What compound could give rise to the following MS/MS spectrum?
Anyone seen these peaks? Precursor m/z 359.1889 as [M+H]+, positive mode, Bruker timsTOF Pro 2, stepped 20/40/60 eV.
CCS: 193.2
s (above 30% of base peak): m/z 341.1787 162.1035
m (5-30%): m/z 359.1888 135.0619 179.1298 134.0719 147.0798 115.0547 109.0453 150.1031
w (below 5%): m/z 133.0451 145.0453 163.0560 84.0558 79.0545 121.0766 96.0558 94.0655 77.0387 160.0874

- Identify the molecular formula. C19H23FN4O2
- 2D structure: Cc1nnc(C2CC(O)C(CNC(=O)CC=Cc3ccc(F)cc3)C2)[nH]1
